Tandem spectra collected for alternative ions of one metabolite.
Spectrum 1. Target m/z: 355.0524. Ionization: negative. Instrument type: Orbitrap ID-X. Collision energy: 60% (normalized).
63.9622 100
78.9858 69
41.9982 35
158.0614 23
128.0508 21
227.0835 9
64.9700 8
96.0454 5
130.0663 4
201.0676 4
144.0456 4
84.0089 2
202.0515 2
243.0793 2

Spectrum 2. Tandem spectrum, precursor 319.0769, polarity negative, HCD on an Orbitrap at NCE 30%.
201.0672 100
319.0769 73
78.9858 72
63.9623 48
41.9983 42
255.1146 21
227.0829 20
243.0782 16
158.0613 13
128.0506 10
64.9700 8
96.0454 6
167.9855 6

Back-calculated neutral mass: 320.0830 from 355.0524 as [M+Cl]-; 320.0842 from 319.0769 as [M-H]-.
Question: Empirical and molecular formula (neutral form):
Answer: C15H16N2O4S
Question: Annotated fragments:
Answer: from the [M-H]- precursor, 255.1146 C15H15N2O2-; 201.0672 C11H9N2O2-; 78.9858 CH3O2S-; 63.9623 O2S-; 41.9983 CNO-
Question: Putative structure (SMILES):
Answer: n1ccc(C(=O)NC2CCS(=O)(=O)C2)c2cc(OC)ccc12
